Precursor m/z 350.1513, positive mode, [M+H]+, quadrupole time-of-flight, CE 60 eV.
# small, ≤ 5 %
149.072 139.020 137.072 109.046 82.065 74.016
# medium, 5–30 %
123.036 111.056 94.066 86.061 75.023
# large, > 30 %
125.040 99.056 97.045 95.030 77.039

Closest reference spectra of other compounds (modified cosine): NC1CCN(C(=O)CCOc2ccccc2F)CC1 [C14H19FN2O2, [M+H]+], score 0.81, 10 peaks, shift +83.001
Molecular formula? C17H20FN3O4
Major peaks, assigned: 125.040 C7H6FO+; 109.046 C7H6F+; 99.056 C4H7N2O+; 97.045 C6H6F+; 95.030 C6H4F+; 94.066 C6H8N+; 86.061 C4H8NO+; 75.023 C6H3+
What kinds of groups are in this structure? amide; benzene ring; pyrazole; aryl fluoride
Q: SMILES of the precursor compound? Cn1cc(OC2COCC2NC(=O)CCOc2ccccc2F)cn1
